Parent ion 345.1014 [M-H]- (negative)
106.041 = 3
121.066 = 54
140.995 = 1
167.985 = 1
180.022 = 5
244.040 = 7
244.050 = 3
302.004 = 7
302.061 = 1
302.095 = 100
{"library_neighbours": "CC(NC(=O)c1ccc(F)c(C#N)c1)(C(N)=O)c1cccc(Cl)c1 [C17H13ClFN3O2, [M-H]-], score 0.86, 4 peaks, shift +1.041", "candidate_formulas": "C13H16F2N4O5 (-0.6 ppm), C18H19ClN2O3 (+0.7 ppm), C8H17ClF2N8O3 (+1.9 ppm), C11H15F5N4O3 (+6.5 ppm), C13H21F3O5S (+7.2 ppm); 90 CHNOPSFCl formulas within 10 ppm", "formula": "C18H19ClN2O3", "fragments": "302.095 C17H17ClNO2-; 180.022 C9H7ClNO-; 121.066 C8H9O-", "smiles": "COc1cccc(CC(=O)NC(C)(C(N)=O)c2cccc(Cl)c2)c1", "instrument": "Bruker timsTOF Pro 2", "collision_energy": "20 eV", "ccs": "189.3"}
